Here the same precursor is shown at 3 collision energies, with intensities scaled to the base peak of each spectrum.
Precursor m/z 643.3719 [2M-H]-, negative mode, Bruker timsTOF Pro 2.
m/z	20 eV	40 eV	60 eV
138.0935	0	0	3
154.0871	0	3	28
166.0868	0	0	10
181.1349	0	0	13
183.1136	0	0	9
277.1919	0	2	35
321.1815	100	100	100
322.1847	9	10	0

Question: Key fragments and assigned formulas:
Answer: 321.1815 C17H25N2O4-; 277.1919 C16H25N2O2-; 181.1349 C10H17N2O-; 154.0871 C8H12NO2-
Question: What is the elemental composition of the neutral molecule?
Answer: C17H26N2O4
Question: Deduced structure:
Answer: CC(NC(=O)C1CCCC1)C(=O)N1CCC2(CC1)CC2C(=O)O
